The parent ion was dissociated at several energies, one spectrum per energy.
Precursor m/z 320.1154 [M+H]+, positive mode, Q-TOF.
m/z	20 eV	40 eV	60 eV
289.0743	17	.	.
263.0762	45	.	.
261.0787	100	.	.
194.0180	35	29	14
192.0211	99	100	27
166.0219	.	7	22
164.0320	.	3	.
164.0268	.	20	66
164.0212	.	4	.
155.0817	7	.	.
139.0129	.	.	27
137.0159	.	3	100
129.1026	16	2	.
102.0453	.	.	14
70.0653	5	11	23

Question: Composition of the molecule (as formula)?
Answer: C16H18ClN3O2
Question: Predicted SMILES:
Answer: c12ccc(C)cc1c(Cl)c(C(=O)N1CCCC1C(=O)NC)[nH]2
